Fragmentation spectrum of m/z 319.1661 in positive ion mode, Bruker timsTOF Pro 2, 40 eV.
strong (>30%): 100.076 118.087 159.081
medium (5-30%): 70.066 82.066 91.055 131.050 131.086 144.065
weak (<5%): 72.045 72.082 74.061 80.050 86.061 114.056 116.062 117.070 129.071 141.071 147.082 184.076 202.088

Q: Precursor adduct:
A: [M+H]+
Q: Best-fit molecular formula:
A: C17H22N2O4
Q: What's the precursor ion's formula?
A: C17H23N2O4+
Q: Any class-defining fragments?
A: 100.076 = methylene-morpholinium
Q: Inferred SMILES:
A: Cc1oc2ccccc2c1CCNC(=O)N1CCOCC1CO
